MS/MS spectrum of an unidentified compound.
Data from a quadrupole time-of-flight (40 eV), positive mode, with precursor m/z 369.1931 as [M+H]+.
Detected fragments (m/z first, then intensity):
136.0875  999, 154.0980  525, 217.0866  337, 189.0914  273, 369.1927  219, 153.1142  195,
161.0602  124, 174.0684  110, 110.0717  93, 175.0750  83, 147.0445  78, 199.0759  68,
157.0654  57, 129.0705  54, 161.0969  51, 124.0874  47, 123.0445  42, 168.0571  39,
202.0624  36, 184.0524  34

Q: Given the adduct [M+H]+, what is the neutral mass? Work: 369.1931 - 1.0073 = 368.1858 Da.
10 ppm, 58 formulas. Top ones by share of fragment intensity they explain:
C13H24N10OS +0.8 ppm, 100%
C20H24N4O3 +2.7 ppm, 100%
C15H25ClN8O +5.0 ppm, 100%
C14H25N8O2P +5.5 ppm, 100%
Fragment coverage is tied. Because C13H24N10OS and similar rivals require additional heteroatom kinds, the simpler C20H24N4O3 is chosen (+2.7 ppm; RDBE 11).
MS2 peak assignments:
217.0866 C13H13O3+, loss of C7H12N4
189.0914 C12H13O2+, loss of C8H12N4O
175.0750 C11H11O2+, loss of C9H14N4O
161.0602 C10H9O2+, loss of C10H16N4O
153.1142 C7H13N4+, loss of C13H12O3
136.0875 C7H10N3+, loss of C13H15NO3
110.0717 C5H8N3+, loss of C15H17NO3
Candidate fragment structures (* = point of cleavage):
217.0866 *C(=O)C1CC12CCOc1ccc(OC)cc12
189.0914 *C1CC12CCOc1ccc(OC)cc12
161.0602 *C1(*)CCOc2ccc(OC)cc21
153.1142 *NC1CCc2nc(C)nn2C1
Annotation: COc1ccc2c(c1)C1(CCO2)CC1C(=O)NC1CCc2nc(C)nn2C1, C20H24N4O3
